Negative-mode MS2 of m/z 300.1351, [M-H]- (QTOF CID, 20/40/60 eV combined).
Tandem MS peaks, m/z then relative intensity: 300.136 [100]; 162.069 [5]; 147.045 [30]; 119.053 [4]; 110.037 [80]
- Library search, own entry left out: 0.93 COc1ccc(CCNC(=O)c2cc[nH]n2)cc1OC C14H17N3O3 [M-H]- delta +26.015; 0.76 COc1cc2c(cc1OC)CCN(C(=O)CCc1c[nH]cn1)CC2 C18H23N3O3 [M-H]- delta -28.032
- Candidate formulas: C16H19N3O3 (-0.9 ppm), C13H23ClF3NO (+1.2 ppm), C10H24ClN3O5 (+6.4 ppm); 30 CHNOPSFCl formulas within 10 ppm
- Formula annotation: C16H19N3O3
- For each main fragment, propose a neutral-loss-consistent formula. 162.069 C8H8N3O-; 147.045 C9H7O2-; 110.037 C4H4N3O-
- Functional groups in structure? amide; methoxy; benzene ring; pyrazole
- Putative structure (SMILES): COc1cc2c(cc1OC)CCN(C(=O)c1cc[nH]n1)CC2
- Exam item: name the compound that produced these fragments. 7,8-dimethoxy-3-(1H-pyrazole-3-carbonyl)-2,3,4,5-tetrahydro-1H-3-benzazepine
